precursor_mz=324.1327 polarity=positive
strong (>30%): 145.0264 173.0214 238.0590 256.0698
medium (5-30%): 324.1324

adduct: [M+H]+
formula: C16H16F3N3O
smiles: O=C(Nc1ccnn1C1CCCC1)c1ccc(C(F)(F)F)cc1
instrument: Bruker timsTOF Pro 2
collision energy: stepped 20/40/60 eV
ccs: 177.3
